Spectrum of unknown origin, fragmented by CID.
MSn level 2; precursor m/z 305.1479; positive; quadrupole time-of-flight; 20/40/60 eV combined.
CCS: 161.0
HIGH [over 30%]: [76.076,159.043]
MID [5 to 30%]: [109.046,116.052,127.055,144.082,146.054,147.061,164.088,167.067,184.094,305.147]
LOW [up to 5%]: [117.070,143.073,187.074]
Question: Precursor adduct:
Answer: [M+H]+
Question: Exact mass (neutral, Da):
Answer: 304.1399
Question: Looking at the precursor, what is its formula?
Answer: C14H20F3N2O2+
Question: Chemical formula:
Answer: C14H19F3N2O2
Question: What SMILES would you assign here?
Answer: CC(CO)NC(=O)NC(C)Cc1ccccc1C(F)(F)F
Question: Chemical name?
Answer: 3-(1-hydroxypropan-2-yl)-1-{1-[2-(trifluoromethyl)phenyl]propan-2-yl}urea
